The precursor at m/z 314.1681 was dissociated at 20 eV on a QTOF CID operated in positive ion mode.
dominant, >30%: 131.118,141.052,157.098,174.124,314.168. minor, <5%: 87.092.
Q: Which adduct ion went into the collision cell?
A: [M+H]+
Q: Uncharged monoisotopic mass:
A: 313.1602
Q: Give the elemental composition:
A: C15H21F2N3O2
Q: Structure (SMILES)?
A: CC(NC(=O)N1CC(O)C(N(C)C)C1)c1ccc(F)cc1F
